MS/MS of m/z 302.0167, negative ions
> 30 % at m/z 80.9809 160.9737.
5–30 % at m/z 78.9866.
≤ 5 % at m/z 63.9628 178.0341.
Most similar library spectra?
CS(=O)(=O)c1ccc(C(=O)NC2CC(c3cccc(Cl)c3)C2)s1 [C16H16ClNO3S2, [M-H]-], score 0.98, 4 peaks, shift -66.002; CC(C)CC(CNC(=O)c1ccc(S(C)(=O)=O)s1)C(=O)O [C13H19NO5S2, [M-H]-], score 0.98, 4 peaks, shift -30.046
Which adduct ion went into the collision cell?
[M-H]-
Formula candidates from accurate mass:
C11H13NO5S2 (+1.5 ppm), C13H10N3O2PS (+2.8 ppm), C7H12F2N3O4PS (-4.8 ppm); 62 CHNOPSFCl formulas within 10 ppm
What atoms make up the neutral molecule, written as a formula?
C11H13NO5S2
Label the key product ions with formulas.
160.9737 C5H5O2S2-, 80.9809 C4HS-, 78.9866 CH3O2S-
Identify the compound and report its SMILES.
CS(=O)(=O)c1ccc(C(=O)NCC2(C(=O)O)CC2)s1
Which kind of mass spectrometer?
Bruker timsTOF Pro 2
Which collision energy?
40 eV
CCS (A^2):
170.6
